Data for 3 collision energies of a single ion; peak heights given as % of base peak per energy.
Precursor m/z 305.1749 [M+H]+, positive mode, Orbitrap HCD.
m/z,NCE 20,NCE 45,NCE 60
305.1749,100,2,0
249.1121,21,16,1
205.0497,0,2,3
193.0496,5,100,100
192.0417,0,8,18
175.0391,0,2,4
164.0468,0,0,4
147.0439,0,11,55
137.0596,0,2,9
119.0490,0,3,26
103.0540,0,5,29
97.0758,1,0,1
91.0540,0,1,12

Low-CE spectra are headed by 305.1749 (C18H25O4+); high-CE spectra are headed by 193.0496 (C10H9O4+).
Question: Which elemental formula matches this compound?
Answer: C18H24O4
Question: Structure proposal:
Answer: o1c(=O)cc(C)c2ccc(OCCCC)c(OCCCC)c12
